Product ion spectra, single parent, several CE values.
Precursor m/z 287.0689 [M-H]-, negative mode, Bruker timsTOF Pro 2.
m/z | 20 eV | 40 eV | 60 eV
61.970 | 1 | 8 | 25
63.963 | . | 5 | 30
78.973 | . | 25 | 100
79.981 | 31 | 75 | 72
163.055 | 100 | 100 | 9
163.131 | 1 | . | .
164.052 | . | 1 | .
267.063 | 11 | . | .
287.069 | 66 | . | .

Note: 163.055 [C5H11N2O2S-] is the top peak at low CE, replaced by 78.973 [HNO2S-] once the energy is high.
- Write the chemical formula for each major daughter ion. 267.063 C9H13F2N2O3S-; 163.055 C5H11N2O2S-; 79.981 H2NO2S-; 78.973 HNO2S-; 63.963 O2S-; 61.970 NOS-
- Which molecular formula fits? C9H15F3N2O3S
- Enter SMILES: NS(=O)(=O)C1CCCN(C(=O)CCC(F)(F)F)C1
- Chemical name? 1-(4,4,4-trifluorobutanoyl)piperidine-3-sulfonamide
